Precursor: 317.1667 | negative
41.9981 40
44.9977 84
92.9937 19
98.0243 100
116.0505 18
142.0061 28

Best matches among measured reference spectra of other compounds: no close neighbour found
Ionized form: [M-H]-
Possible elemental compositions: C18H23FN2O2 (-1.2 ppm), C13H24ClFN6 (+1.5 ppm), C9H25F2N6O2P (-1.5 ppm), C13H26F4N2S (-4.1 ppm); 15 CHNOPSFCl formulas within 5 ppm
Identify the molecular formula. C18H23FN2O2
Fragment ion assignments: 116.0505 C8H6N-; 98.0243 C4H4NO2-; 41.9981 CNO-
Assigned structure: C(NC(=O)C1CC(=O)N(C2CCCC2)C1)c1c(C)cccc1F
MS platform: Orbitrap ID-X
CE: NCE 60
